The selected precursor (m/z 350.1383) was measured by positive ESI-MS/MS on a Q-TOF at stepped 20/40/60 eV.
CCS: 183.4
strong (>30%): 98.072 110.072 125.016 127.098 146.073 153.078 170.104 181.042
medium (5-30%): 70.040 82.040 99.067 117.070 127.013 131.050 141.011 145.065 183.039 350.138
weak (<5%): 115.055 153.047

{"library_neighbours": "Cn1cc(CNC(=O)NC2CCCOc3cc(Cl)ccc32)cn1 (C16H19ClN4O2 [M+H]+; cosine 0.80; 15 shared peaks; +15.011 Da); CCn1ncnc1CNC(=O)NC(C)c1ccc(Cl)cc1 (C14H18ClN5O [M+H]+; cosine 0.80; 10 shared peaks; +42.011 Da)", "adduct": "[M+H]+", "neutral_mass": "349.1306", "formula": "C16H20ClN5O2", "precursor_ion": "C16H21ClN5O2+", "fragments": "170.104 C6H12N5O+; 153.078 C6H9N4O+; 127.098 C5H11N4+", "smiles": "CCn1cnnc1CNC(=O)NC1CCCOc2cc(Cl)ccc21"}
